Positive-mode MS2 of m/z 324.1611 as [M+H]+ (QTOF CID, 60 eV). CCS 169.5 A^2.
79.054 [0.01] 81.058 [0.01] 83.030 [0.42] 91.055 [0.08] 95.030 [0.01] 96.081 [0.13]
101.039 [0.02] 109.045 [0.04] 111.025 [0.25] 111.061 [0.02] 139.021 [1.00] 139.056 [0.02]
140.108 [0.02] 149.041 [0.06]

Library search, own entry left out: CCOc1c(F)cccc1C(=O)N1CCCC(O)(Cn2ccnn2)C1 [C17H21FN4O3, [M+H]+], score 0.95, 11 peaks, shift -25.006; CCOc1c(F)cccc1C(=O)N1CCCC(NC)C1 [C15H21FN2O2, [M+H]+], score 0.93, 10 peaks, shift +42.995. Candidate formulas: C17H22FNO4 (+1.7 ppm), C12H26ClN5OS (-2.6 ppm), C15H19F2N5O (-6.0 ppm), C10H19F2N7O3 (+6.4 ppm), C7H21ClF3N9 (-6.9 ppm); 32 CHNOPSFCl formulas within 10 ppm. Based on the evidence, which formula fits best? C17H22FNO4. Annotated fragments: 149.041 C9H6FO+; 139.021 C7H4FO2+; 111.025 C6H4FO+; 96.081 C6H10N+; 83.030 C5H4F+. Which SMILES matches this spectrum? CCOc1c(F)cccc1C(=O)N1CCCC(CCC(=O)O)C1. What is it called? 3-[1-(2-ethoxy-3-fluorobenzoyl)piperidin-3-yl]propanoic acid.
